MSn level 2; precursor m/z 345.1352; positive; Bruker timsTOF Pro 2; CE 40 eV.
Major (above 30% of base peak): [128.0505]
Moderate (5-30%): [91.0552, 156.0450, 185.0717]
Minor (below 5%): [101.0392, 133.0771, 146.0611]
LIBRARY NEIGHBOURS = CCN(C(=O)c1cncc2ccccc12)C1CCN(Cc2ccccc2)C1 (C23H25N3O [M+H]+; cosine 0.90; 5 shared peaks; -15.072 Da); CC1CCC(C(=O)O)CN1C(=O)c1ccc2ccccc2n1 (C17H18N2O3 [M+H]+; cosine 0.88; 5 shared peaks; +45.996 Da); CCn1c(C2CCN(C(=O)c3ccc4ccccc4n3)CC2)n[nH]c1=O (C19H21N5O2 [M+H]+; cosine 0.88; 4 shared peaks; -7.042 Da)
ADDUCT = [M+H]+
FORMULA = C20H16N4O2
DIAGNOSTIC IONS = 91.0552 = benzyl/tropylium
GROUPS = amide, benzene ring, pyridine
SMILES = N(Cc1nc(Cc2ccccc2)no1)C(=O)c1ccc2ccccc2n1
